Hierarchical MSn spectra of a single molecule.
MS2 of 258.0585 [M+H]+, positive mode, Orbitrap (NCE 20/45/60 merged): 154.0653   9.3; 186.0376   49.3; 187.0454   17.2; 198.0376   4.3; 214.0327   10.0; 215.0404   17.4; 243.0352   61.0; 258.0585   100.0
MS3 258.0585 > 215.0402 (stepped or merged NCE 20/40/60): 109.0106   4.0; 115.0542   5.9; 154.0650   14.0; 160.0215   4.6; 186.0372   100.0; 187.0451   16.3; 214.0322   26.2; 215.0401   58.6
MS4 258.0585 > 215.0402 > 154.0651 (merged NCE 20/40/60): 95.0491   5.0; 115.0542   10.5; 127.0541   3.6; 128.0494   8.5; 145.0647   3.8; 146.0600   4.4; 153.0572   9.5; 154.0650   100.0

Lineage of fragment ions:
C14H12NO2S+ -(C2H3O)-> C12H9NOS+
{"formula": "C14H11NO2S", "class": "Methoxyphenols", "smiles": "c1c(-c2nc3ccccc3s2)ccc(O)c1OC"}
